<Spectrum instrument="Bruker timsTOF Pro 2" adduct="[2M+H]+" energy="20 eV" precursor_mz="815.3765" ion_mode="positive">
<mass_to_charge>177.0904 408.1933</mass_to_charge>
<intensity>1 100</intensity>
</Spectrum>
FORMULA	C23H25N3O4
FRAGMENTS	408.1933 C23H26N3O4+
GROUPS	amide, benzene ring, pyrimidine
SMILES	Cc1cccc2c(=O)n(CCC(=O)NC(C)(C)c3ccc4c(c3)OCCO4)cnc12
NAME	N-[2-(2,3-dihydro-1,4-benzodioxin-6-yl)propan-2-yl]-3-(8-methyl-4-oxo-3,4-dihydroquinazolin-3-yl)propanamide
